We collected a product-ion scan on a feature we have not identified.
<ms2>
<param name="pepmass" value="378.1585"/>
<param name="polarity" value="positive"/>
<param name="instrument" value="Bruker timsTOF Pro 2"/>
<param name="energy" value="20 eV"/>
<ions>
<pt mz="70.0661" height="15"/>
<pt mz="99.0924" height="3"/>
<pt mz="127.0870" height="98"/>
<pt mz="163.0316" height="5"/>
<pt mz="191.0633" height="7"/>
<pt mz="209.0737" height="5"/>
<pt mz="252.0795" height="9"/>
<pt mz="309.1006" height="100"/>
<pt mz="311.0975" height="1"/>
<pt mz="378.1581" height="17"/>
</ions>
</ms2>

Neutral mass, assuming [M+H]+: 378.1585 - 1.0073 = 377.1512 Da.
98 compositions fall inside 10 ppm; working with C19H24ClN3O3 (+1.6 ppm; RDBE 9).
Fragments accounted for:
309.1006 C15H18ClN2O3+, loss of C4H7N
252.0795 C13H15ClNO2+, loss of C6H10N2O
191.0633 C12H12Cl+, loss of C7H13N3O3
127.0870 C6H11N2O+, loss of C13H14ClNO2
70.0661 C4H8N+, loss of C15H17ClN2O3
Fragment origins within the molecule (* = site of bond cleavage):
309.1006 *C(=O)CN(*)C(=O)NCC1(c2cccc(Cl)c2)CCOCC1
252.0795 *C(=O)NCC1(c2cccc(Cl)c2)CCOCC1
127.0870 *N1CC(=O)N(C2CC2)C1
70.0661 *CN(*)C1CC1
In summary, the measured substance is C1(N2CN(C(=O)NCC3(c4cccc(Cl)c4)CCOCC3)CC2=O)CC1, of composition C19H24ClN3O3.
